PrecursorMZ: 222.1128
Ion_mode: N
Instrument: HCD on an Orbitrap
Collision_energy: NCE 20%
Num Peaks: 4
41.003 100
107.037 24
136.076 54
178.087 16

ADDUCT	[M-H]-
CANDIDATE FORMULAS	C6H18N5O2P (+1.2 ppm), C10H19F2NS (-2.5 ppm), C12H17NO3 (-3.4 ppm); 4 CHNOPSFCl formulas within 5 ppm
FORMULA	C12H17NO3
FRAGMENTS	178.087 C10H12NO2-; 136.076 C8H10NO-; 107.037 C6H5NO-; 41.003 C2HO-
SMILES	CCOc1ccc(NC(=O)CC(C)O)cc1
NAME	Bucetin
